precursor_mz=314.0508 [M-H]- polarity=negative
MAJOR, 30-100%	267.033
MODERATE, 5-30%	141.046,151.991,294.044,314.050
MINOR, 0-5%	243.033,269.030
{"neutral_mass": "315.0575", "candidate_formulas": "C10H19Cl2N3O2S (+1.8 ppm), C16H11ClFN3O (+1.9 ppm), C11H11ClF5N3 (+6.1 ppm), C9H5F4N9 (-7.4 ppm), C11H14ClN5O2S (+7.6 ppm); 61 CHNOPSFCl formulas within 10 ppm", "formula": "C16H11ClFN3O", "neutral_losses": "FH (hydrogen fluoride) to 294.044", "smiles": "O=C(Nc1ccc(Cl)cc1F)c1ccc(-n2cccn2)cc1", "instrument": "Bruker timsTOF Pro 2", "collision_energy": "stepped 20/40/60 eV", "ccs": "172.7"}
